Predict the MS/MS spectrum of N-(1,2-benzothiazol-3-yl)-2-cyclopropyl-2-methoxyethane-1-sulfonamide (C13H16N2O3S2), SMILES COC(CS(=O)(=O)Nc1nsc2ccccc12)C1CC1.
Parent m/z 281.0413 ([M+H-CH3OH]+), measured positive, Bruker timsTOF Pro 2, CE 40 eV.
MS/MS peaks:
add_peak(65.039, 7) add_peak(67.054, 18) add_peak(82.065, 3) add_peak(85.011, 3) add_peak(105.045, 31) add_peak(109.011, 9) add_peak(118.053, 16) add_peak(122.006, 32) add_peak(134.006, 35) add_peak(136.022, 19) add_peak(149.017, 52) add_peak(150.025, 100) add_peak(152.022, 8) add_peak(161.017, 4) add_peak(163.033, 48) add_peak(165.029, 5) add_peak(175.032, 15) add_peak(189.049, 8) add_peak(196.985, 4) add_peak(201.047, 3)
Collision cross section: 156.0
